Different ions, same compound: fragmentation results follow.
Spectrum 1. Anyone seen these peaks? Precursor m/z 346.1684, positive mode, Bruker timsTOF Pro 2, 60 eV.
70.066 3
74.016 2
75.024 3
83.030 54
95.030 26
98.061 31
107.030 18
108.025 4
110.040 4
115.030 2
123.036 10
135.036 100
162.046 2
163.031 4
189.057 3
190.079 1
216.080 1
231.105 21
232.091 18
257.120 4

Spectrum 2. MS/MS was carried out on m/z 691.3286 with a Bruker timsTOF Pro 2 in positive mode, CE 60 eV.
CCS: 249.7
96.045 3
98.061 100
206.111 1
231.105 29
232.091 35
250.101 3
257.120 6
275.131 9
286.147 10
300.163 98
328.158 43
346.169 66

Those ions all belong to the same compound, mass 345.1611 from 346.1684 as [M+H]+, 345.1607 from 691.3286 as [2M+H]+.
- What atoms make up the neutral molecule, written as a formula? C17H20FN5O2
- Give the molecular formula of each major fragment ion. from the [M+H]+ precursor, 257.120 C14H14FN4+, 231.105 C12H12FN4+, 98.061 C5H8NO+, 95.030 C6H4F+, 70.066 C4H8N+
- Any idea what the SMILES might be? CC(C)c1nc(C(=O)NC2CCN(C)C2=O)nn1-c1ccccc1F
